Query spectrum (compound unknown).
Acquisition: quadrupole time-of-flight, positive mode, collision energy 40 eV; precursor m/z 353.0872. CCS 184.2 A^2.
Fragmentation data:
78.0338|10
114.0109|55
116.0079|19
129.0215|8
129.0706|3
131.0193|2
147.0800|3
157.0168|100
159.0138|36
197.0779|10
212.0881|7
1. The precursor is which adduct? [M+H]+
2. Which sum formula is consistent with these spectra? C17H15ClF2N2O2
3. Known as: 3-chloro-N-[6-(difluoromethoxy)-1,2,3,4-tetrahydronaphthalen-1-yl]pyridine-4-carboxamide
4. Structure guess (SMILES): c1(OC(F)F)ccc2c(c1)CCCC2NC(=O)c1ccncc1Cl
